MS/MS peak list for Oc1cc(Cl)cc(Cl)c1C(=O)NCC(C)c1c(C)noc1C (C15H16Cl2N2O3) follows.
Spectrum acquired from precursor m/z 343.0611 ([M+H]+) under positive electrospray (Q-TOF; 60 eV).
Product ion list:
# s (above 30% of base peak)
81.058 [C5H7N+] 132.962 [C5H3Cl2+] 188.952 [C7H3Cl2O2+]
# m (5-30%)
80.050 [C5H6N+] 84.081 [C5H10N+] 94.065 [C6H8N+] 96.082 [C6H10N+]
